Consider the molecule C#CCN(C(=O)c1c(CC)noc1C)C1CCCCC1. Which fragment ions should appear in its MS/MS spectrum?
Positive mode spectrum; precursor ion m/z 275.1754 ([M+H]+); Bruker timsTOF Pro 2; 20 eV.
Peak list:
193.098 100
165.066 41
275.176 34
137.071 23
109.040 12
138.055 9
123.056 5
96.045 4
83.086 3
124.040 3
